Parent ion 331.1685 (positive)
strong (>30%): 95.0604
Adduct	[M+H]+
Formula	C16H19FN6O
Fragments	95.0604 C5H7N2+
Smiles	Cn1cc(CN2CC(F)CC2CNC(=O)c2cc(C#N)c[nH]2)cn1
Instrument	Bruker timsTOF Pro 2
Collision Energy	40 eV
Ccs	181.8
